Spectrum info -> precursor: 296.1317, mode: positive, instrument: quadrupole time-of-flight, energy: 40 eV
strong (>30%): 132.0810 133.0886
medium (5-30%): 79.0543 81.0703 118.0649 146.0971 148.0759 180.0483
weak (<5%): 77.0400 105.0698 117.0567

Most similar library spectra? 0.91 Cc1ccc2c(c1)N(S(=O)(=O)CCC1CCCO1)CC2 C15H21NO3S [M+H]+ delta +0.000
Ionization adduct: [M+H]+
Assigned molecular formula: C15H21NO3S
Report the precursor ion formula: C15H22NO3S+
So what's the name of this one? 7-methyl-1-[2-(oxolan-2-yl)ethanesulfonyl]-2,3-dihydro-1H-indole
Which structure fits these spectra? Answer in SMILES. Cc1cccc2c1N(S(=O)(=O)CCC1CCCO1)CC2
